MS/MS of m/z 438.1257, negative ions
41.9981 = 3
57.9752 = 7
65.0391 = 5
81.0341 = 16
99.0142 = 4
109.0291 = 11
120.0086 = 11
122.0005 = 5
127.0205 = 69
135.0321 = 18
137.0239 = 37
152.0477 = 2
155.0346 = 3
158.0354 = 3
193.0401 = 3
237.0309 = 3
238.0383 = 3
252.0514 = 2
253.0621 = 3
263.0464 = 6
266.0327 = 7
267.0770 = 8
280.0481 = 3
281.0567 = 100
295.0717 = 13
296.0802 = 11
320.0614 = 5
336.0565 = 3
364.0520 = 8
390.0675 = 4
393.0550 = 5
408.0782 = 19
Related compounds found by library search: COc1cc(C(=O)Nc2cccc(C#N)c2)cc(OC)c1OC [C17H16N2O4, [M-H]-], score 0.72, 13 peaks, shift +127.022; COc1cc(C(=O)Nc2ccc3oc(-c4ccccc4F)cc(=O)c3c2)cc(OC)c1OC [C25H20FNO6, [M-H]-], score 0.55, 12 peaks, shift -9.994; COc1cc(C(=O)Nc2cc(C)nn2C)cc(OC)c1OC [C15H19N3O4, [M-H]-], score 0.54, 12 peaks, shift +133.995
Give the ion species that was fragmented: [M-H]-
Possible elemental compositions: C19H23F5NO3P (-1.4 ppm), C20H29Cl2F2NOS (+3.4 ppm), C21H21N5O4S (+3.5 ppm), C16H19ClF5N7 (+4.4 ppm); 119 CHNOPSFCl formulas within 5 ppm
Chemical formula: C21H21N5O4S
Precursor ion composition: C21H20N5O4S-
Identify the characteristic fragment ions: 41.9981 = cyanate
Functional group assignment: amide, methoxy, benzene ring
Write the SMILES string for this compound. n12nc(-c3ccc(NC(=O)c4cc(OC)c(OC)c(OC)c4)cc3)sc1nnc2CC
Instrument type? Orbitrap ID-X
Collision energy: NCE 60%
